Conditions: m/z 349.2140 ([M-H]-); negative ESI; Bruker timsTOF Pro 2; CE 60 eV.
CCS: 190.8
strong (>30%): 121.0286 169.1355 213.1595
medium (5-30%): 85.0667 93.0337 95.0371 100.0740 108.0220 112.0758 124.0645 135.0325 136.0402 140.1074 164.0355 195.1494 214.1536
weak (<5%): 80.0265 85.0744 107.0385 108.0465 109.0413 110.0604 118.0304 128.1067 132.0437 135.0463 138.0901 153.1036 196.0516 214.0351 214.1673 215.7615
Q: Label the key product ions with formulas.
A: 213.1595 C11H21N2O2-; 195.1494 C11H19N2O-; 169.1355 C9H17N2O-; 121.0286 C7H5O2-; 112.0758 C6H10NO-; 108.0220 C6H4O2-; 93.0337 C6H5O-; 85.0667 C5H9O-
Q: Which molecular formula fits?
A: C19H30N2O4
Q: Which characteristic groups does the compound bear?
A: amide; phenol; methoxy; tertiary amine; benzene ring; morpholine
Q: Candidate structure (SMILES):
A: COc1ccc(CNC(=O)C(C(C)C)N2CC(C)OC(C)C2)cc1O
